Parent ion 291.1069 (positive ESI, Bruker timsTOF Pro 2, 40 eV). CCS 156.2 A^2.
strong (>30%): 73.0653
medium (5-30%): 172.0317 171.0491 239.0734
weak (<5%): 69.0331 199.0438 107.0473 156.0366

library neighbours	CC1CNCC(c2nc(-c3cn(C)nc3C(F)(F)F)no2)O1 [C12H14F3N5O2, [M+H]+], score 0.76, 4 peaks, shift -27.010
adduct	[M+H]+
candidate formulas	C14H15FN4S (-1.8 ppm), C11H13F3N4O2 (+1.9 ppm), C7H20FN4O3PS (+6.4 ppm); 35 CHNOPSFCl formulas within 10 ppm
formula	C11H13F3N4O2
precursor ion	C11H14F3N4O2+
smiles	COC(C)(C)c1nc(-c2cn(C)nc2C(F)(F)F)no1
name	5-(2-methoxypropan-2-yl)-3-[1-methyl-3-(trifluoromethyl)-1H-pyrazol-4-yl]-1,2,4-oxadiazole
